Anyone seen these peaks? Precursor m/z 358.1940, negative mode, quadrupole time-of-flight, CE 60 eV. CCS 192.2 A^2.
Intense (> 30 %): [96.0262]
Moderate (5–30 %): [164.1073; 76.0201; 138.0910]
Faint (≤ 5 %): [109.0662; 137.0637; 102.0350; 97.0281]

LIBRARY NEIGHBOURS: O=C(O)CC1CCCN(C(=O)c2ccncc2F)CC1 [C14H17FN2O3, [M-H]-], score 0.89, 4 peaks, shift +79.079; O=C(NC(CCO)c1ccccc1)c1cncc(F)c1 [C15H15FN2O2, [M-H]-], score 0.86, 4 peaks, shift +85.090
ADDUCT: [M-H]-
FORMULA: C20H26FN3O2
FRAGMENTS: 164.1073 C10H14NO-, 138.0910 C8H12NO-, 96.0262 C5H3FN-
RDBE: 9
SMILES: CC1CC(NC(=O)C23CCCCC2C3)CCN1C(=O)c1ccncc1F
NAME: N-[1-(3-fluoropyridine-4-carbonyl)-2-methylpiperidin-4-yl]bicyclo[4.1.0]heptane-1-carboxamide
